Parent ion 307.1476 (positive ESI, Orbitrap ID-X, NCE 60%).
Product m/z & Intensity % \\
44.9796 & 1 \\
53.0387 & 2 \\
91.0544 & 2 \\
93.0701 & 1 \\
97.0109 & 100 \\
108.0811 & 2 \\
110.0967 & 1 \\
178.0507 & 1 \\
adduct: [M+H]+
candidate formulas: C16H22N2O2S (+0.4 ppm), C15H24ClFO3 (+1.7 ppm), C11H23ClN6S (+3.2 ppm), C11H17F3N6O (-4.1 ppm); 15 CHNOPSFCl formulas within 5 ppm
formula: C16H22N2O2S
smiles: CC(=O)N1CCC2(CC1)CC2N(Cc1ccsc1)C(C)=O
